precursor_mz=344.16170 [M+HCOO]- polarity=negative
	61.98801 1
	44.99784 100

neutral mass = 299.1634
formula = C17H21N3O2
precursor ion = C18H22N3O4-
smiles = Cc1ccccc1-n1cc(C(=O)NCC2CCCOC2)cn1
instrument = Orbitrap ID-X
collision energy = stepped or merged NCE 15/20/60
